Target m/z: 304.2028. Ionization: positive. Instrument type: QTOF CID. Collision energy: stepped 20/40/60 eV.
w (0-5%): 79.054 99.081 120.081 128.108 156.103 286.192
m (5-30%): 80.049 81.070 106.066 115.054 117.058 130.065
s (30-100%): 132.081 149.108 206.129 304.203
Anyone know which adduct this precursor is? [M+H]+. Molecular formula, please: C17H25N3O2. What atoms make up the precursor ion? C17H26N3O2+. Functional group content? amide, pyridine, pyrrolidine. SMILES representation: CC(C)CCC(=O)NCC(=O)N1CCCC1c1cccnc1. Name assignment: 4-methyl-N-{2-oxo-2-[2-(pyridin-3-yl)pyrrolidin-1-yl]ethyl}pentanamide.
